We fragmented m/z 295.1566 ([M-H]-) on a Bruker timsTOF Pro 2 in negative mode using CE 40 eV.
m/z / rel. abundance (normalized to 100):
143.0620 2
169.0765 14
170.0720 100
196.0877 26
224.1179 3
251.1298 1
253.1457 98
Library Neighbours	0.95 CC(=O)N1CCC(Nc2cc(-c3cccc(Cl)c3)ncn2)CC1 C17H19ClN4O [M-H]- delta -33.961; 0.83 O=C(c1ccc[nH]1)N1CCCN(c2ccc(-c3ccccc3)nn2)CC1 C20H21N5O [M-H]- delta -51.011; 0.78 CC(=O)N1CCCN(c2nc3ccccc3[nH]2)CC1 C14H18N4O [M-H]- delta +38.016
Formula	C17H20N4O
Precursor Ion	C17H19N4O-
Rdbe	10
Name	1-{4-[(6-phenylpyrimidin-4-yl)amino]piperidin-1-yl}ethan-1-one
Smiles	CC(=O)N1CCC(Nc2cc(-c3ccccc3)ncn2)CC1
